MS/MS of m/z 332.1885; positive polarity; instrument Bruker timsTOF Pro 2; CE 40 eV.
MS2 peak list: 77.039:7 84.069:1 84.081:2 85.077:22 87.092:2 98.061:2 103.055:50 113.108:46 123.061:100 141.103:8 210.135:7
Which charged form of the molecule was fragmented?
[M+H]+
Molecule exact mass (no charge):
331.1808
Possible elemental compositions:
C17H22FN5O (+1.2 ppm), C16H27ClFN3O (-4.4 ppm), C18H31Cl2N (-6.4 ppm), C11H27ClFN5O3 (+7.8 ppm), C9H23F2N7O4 (+9.9 ppm); 26 CHNOPSFCl formulas within 10 ppm
Give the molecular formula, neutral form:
C17H22FN5O
Determine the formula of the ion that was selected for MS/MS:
C17H23FN5O+
Assign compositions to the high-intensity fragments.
141.103 C7H13N2O+, 123.061 C8H8F+, 113.108 C6H13N2+, 103.055 C8H7+, 85.077 C4H9N2+
Which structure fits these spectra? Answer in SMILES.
n1(C(C)C(=O)N2CCN(C(C)c3cccc(F)c3)CC2)cncn1
